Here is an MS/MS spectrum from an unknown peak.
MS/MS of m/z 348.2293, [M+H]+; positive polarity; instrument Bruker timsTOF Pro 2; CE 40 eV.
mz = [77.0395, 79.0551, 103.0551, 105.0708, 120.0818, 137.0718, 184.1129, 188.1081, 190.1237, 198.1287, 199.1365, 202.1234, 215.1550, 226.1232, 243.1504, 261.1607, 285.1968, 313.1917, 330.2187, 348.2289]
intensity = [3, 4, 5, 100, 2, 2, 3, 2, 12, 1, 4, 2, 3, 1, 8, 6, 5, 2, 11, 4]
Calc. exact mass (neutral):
347.2209
Calculated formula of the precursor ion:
C19H30N3O3+
Identify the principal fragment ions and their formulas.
330.2187 C19H28N3O2+; 190.1237 C12H16NO+; 105.0708 C8H9+
Fragment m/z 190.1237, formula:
C12H16NO+
Characteristic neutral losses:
H2O (water) to 330.2187
What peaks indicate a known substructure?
77.0395 = phenyl
What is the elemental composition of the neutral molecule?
C19H29N3O3
Double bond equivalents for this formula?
7
Functional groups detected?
amide, alcohol, tertiary amine, benzene ring, piperidine, morpholine
Structure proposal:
NC(=O)CC1(O)CCCN(Cc2cccc(CN3CCOCC3)c2)C1
